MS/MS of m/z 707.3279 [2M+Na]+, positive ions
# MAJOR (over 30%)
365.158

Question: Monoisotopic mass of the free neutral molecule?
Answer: 342.1692
Question: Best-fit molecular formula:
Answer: C18H22N4O3
Question: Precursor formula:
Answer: C36H44N8NaO6+
Question: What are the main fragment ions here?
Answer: 365.158 C18H22N4NaO3+
Question: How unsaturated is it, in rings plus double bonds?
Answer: 10
Question: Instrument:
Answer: Bruker timsTOF Pro 2
Question: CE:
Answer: 20/40/60 eV combined
Question: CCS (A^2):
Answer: 249.6
